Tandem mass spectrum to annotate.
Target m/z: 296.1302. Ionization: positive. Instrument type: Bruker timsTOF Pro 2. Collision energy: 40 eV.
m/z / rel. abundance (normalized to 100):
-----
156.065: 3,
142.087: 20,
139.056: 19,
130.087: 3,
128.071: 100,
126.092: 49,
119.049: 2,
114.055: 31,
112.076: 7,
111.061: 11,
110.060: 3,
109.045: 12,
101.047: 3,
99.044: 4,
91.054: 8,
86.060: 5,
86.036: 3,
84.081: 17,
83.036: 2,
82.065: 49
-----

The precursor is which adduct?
[M+H]+
Annotation, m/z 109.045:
C7H6F+
Diagnostic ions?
109.045 = fluorobenzyl; 84.081 = tetrahydropyridinium (piperidine type)
Based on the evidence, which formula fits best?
C15H18FNO4
Suggested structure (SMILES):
Cc1ccc(F)c(OCC(=O)N2CCC(C(=O)O)CC2)c1
Common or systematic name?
1-[2-(2-fluoro-5-methylphenoxy)acetyl]piperidine-4-carboxylic acid
